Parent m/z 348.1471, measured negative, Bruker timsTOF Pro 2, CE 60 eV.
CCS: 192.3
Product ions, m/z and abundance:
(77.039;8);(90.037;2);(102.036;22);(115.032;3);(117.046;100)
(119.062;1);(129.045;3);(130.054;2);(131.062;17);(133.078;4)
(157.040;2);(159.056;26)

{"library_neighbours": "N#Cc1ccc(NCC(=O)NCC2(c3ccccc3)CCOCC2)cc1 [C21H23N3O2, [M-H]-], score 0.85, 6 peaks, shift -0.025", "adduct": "[M-H]-", "formula": "C19H19N5O2", "fragments": "159.056 C9H7N2O-; 117.046 C7H5N2-; 102.036 C7H4N-", "smiles": "O=C(Cn1ncc2ccccc21)Nc1cccc(N2CCCNC2=O)c1"}
